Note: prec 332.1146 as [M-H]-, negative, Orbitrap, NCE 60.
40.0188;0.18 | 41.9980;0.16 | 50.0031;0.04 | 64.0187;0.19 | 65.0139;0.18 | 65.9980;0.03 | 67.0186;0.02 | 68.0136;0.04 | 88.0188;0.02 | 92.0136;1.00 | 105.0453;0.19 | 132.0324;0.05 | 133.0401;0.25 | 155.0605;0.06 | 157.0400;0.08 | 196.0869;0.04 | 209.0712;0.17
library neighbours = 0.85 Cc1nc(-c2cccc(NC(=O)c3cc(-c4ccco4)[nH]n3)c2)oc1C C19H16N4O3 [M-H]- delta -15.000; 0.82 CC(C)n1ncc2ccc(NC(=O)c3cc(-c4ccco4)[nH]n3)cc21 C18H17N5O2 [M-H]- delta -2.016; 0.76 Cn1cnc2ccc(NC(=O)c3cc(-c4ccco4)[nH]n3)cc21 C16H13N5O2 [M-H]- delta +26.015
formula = C18H15N5O2
fragments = 155.0605 C10H7N2-, 133.0401 C7H5N2O-, 105.0453 C6H5N2-, 65.0139 C3HN2-, 64.0187 C4H2N-, 50.0031 C3N-, 41.9980 CNO-
smiles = Cc1ccn(-c2cccc(NC(=O)c3cc(-c4ccoc4)n[nH]3)c2)n1
